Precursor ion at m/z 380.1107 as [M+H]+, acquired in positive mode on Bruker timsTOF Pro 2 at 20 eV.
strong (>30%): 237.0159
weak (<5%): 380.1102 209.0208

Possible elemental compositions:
C10H19F2N3O10 (-1.1 ppm), C17H21N3O3S2 (+2.6 ppm), C15H18N5O5P (-3.0 ppm), C22H15F2NO3 (+3.8 ppm), C12H16ClF6N5 (+9.4 ppm); 130 CHNOPSFCl formulas within 10 ppm
Provide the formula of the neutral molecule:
C17H21N3O3S2
Functional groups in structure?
ester; amide; thioether; thiophene; pyrimidine
Annotated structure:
Cc1sc2ncnc(SCC(=O)OCC(=O)NC3CCCC3)c2c1C
